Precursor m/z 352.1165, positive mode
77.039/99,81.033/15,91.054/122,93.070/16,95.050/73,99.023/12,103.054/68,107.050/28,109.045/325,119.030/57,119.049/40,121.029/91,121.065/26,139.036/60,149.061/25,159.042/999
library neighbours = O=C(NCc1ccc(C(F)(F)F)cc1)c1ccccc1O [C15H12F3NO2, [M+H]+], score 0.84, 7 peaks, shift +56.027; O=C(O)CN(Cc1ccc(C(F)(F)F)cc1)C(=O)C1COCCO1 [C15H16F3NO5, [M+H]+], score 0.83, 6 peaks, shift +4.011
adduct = [M+H]+
candidate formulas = C18H16F3NO3 (+2.8 ppm), C24H17NS (+3.0 ppm), C9H18FN9OS2 (+9.2 ppm), C10H18ClN7O5 (+9.8 ppm); 90 CHNOPSFCl formulas within 10 ppm
formula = C18H16F3NO3
fragments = 159.042 C8H6F3+, 109.045 C7H6F+, 91.054 C7H7+
diagnostic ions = 91.054 = benzyl/tropylium; 77.039 = phenyl
groups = amide, benzene ring, trifluoromethyl
smiles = c12ccccc1OC(CNC(=O)Cc1cccc(C(F)(F)F)c1)CO2
name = N-[(2,3-dihydro-1,4-benzodioxin-2-yl)methyl]-2-[3-(trifluoromethyl)phenyl]acetamide
instrument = Bruker timsTOF Pro 2
collision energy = 60 eV
ccs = 176.5
